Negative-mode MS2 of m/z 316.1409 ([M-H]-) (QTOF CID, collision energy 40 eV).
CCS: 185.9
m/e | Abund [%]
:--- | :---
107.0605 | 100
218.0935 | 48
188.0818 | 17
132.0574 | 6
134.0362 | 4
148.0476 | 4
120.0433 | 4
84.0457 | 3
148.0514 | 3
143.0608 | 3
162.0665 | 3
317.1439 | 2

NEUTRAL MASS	317.1488
PRECURSOR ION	C15H18N5O3-
FRAGMENTS	218.0935 C11H12N3O2-, 188.0818 C10H10N3O-, 148.0514 C7H6N3O-, 134.0362 C6H4N3O-, 132.0574 C7H6N3-, 107.0605 C6H7N2-, 84.0457 C4H6NO-
FORMULA	C15H19N5O3
RDBE	9
GROUPS	amide; pyrazole
SMILES	Cn1cc(OC2COCC2NC(=O)c2c[nH]nc2C2CC2)cn1
